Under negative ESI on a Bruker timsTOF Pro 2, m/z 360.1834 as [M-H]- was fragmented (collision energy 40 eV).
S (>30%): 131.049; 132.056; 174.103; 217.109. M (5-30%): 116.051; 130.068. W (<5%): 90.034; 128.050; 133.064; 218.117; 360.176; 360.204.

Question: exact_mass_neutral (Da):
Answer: 361.1903
Question: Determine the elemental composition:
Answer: C21H23N5O
Question: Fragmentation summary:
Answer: 217.109 C11H13N4O-, 174.103 C10H12N3-, 132.056 C7H6N3-
Question: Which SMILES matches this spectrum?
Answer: N(CCc1c[nH]c2ccccc12)C(=O)c1cc2cnn(C(C)C)c2nc1C
